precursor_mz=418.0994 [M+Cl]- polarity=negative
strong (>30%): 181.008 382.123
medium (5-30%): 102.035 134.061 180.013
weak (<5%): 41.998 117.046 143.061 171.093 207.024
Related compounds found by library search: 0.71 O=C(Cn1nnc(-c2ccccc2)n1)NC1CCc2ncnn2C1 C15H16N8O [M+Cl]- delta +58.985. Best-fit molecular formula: C20H21N3O3S. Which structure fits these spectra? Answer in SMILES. Cc1ccc(C(=O)N2CCC(N=C3NS(=O)(=O)c4ccccc43)CC2)cc1. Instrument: Orbitrap ID-X. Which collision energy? NCE 15/20/60 merged.
